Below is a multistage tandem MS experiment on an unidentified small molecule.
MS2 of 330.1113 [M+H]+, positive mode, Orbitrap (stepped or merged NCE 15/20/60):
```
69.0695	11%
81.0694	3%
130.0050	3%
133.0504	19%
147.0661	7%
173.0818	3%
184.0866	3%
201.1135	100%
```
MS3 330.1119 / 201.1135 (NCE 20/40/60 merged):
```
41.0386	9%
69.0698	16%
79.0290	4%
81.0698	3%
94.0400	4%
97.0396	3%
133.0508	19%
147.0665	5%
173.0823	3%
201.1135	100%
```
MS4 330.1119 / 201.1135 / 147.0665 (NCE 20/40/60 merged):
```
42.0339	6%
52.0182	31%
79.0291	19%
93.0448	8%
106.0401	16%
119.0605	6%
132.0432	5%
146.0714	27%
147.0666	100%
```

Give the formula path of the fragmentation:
C16H17ClN5O+, minus C5H4ClNO gives C11H13N4+, minus C4H6 gives C7H7N4+
Formula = C16H16ClN5O
Smiles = N#Cc1nccnc1N1CCC(COc2ccncc2Cl)CC1
Name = 3-(4-{[(3-chloropyridin-4-yl)oxy]methyl}piperidin-1-yl)pyrazine-2-carbonitrile
